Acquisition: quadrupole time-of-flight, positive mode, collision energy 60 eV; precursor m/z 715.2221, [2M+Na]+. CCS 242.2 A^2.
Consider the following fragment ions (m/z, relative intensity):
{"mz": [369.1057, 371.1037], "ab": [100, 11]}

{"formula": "C15H20F2N2O3S"}
